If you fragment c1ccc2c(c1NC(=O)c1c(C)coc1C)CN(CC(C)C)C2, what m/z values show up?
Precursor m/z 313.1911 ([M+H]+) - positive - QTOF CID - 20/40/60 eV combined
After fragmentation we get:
123.0444 60 C7H7O2+
132.0447 4 C8H6NO+
146.0603 7 C9H8NO+
186.0917 6 C12H12NO+
240.1021 6 C15H14NO2+
257.1290 5 C15H17N2O2+
311.1758 6
313.1919 100 C19H25N2O2+
Collision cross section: 181.5
